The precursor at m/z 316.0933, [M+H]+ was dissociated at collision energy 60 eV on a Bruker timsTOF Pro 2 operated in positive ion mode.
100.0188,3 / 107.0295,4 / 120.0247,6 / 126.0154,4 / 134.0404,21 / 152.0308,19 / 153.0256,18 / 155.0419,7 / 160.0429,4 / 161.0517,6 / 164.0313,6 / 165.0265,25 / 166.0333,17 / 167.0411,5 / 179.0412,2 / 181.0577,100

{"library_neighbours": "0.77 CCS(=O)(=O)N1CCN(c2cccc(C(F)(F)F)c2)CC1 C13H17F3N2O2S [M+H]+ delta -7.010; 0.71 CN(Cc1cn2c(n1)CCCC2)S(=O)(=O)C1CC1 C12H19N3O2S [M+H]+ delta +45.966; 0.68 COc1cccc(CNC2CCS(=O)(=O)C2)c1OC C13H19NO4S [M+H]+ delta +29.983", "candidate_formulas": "C14H19FNO2PS (+0.7 ppm), C13H15F2N3O2S (+2.3 ppm), C12H17ClF3NO3 (+3.5 ppm), C11H17F3NO4P (+4.1 ppm), C15H13F4NO2 (-7.0 ppm); 51 CHNOPSFCl formulas within 10 ppm", "formula": "C13H15F2N3O2S", "rdbe": "7", "smiles": "CC1CN(c2c(F)cc(C#N)cc2F)CCN1S(C)(=O)=O"}
